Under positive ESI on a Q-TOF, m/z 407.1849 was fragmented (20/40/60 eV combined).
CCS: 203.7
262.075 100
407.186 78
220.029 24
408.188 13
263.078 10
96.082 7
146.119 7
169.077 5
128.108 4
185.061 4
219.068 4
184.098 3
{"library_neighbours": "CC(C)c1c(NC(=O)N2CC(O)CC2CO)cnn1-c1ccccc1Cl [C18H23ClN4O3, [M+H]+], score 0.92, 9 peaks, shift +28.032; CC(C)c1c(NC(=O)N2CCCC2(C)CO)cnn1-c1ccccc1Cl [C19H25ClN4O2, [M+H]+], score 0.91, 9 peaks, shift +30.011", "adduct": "[M+H]+", "formula": "C20H27ClN4O3", "groups": "alcohol, methoxy, urea, benzene ring, piperidine, pyrazole, aryl chloride", "smiles": "COCC1(O)CCN(C(=O)Nc2cnn(-c3ccccc3Cl)c2C(C)C)CC1"}
